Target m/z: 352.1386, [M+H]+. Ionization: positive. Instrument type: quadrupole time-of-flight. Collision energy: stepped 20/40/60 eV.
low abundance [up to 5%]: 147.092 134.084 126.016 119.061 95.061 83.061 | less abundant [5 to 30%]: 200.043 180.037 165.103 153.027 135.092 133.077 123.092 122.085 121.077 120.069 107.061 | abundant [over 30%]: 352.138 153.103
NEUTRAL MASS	351.1307
FORMULA	C16H16F3N5O
SMILES	Cn1ccnc1C1OCCC1CNc1nc(C(F)(F)F)ccc1C#N
